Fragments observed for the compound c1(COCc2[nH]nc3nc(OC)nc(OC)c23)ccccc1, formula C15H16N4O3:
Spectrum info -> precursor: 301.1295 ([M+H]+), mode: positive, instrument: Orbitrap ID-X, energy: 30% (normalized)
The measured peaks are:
dominant (over 30%): m/z 165.0657 / 193.0718 [C8H9N4O2+]
intermediate (5 to 30%): m/z 91.0540 [C7H7+] / 301.1293 [C15H17N4O3+]
minor (up to 5%): m/z 80.0493 / 105.0698 [C8H9+] / 133.0395
